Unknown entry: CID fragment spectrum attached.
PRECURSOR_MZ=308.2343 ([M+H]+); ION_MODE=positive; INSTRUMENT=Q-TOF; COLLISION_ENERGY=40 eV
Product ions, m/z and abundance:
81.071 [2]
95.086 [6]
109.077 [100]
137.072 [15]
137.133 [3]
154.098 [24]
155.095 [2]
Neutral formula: C17H29N3O2. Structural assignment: Cc1n[nH]c(C)c1CC(=O)NC1(CO)CC(C)CC(C)(C)C1.
